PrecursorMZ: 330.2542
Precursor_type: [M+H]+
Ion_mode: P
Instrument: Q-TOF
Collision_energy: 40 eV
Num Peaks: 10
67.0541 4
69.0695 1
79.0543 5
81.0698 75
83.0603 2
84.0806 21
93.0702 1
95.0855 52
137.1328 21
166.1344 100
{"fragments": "166.1344 C9H16N3+; 137.1328 C10H17+; 95.0855 C7H11+; 84.0806 C5H10N+; 81.0698 C6H9+; 79.0543 C6H7+; 67.0541 C5H7+", "formula": "C20H31N3O", "smiles": "Cn1nccc1C1CCN(C(=O)C2CCC3CCCCC3C2)CC1", "name": "1-(decahydronaphthalene-2-carbonyl)-4-(1-methyl-1H-pyrazol-5-yl)piperidine"}
